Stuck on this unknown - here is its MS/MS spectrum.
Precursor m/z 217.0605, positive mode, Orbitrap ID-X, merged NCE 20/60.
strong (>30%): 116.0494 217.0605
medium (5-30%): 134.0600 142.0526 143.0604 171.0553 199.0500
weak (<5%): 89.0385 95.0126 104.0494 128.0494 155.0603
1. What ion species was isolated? [M+H]+
2. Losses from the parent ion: H2O (water) to 199.0500; CH2O2 (formic acid (or H2O + CO)) to 171.0553
3. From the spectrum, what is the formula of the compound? C11H8N2O3
4. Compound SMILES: O=C(O)c1ccc(-c2ccccn2)[nH]c1=O
